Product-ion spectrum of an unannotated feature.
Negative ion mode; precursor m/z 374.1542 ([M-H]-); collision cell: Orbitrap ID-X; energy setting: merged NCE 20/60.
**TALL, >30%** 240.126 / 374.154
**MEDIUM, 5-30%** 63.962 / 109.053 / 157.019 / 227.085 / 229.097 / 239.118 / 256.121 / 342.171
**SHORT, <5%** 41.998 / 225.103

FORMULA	C19H25N3O3S
GROUPS	amide; sulfonamide; benzene ring; pyrrolidine
NAME	N-(2,3-DIMETHYLPHENYL)-3,5-DIMETHYL-4-(PYRROLIDINE-1-SULFONYL)-1H-PYRROLE-2-CARBOXAMIDE
SMILES	Cc1cccc(NC(=O)c2[nH]c(C)c(S(=O)(=O)N3CCCC3)c2C)c1C
